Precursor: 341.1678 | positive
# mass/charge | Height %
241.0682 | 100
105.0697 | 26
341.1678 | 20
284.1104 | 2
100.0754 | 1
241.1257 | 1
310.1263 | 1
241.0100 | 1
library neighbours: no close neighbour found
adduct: [M+H]+
formula: C20H24N2OS
precursor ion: C20H25N2OS+
fragments: 241.0682 C15H13OS+; 105.0697 C8H9+
groups: tertiary amine, benzene ring, piperazine
smiles: Cc1cccc(COc2ccc(C(=S)N3CCN(C)CC3)cc2)c1
instrument: Orbitrap ID-X
collision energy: 20% (normalized)
